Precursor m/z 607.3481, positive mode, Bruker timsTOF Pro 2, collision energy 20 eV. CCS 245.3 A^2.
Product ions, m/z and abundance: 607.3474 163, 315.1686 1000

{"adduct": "[2M+Na]+", "formula": "C16H24N2O3"}
